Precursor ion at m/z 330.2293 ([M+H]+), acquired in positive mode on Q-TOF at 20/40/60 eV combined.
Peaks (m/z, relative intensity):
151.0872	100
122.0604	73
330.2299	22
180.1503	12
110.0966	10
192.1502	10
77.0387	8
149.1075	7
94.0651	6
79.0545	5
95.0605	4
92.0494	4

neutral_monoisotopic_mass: 329.2216
Q: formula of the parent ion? C18H28N5O+
Assign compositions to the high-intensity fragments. 192.1502 C11H18N3+, 180.1503 C10H18N3+, 151.0872 C8H11N2O+, 149.1075 C9H13N2+, 122.0604 C7H8NO+, 110.0966 C7H12N+, 94.0651 C6H8N+, 77.0387 C6H5+
Label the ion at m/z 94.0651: C6H8N+
Proposed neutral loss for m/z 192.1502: C7H10N2O
Neutral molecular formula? C18H27N5O
What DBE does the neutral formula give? 8
Which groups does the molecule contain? methoxy; secondary amine; tertiary amine; pyridine; piperidine; pyrazole
SMILES: COc1cccc(CNCC2CCCN(C)C2c2ccnn2C)n1
